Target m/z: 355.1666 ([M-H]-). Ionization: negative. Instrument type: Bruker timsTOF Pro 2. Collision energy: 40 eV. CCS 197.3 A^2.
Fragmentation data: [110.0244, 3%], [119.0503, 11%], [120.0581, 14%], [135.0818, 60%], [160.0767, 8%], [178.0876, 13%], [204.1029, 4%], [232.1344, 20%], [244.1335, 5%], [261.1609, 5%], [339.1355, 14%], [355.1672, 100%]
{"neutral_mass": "356.1736", "formula": "C20H24N2O4", "rdbe": "10", "smiles": "CC(C)c1ccc(C(=O)NC2CCN(C(=O)c3ccco3)CC2)c(O)c1"}
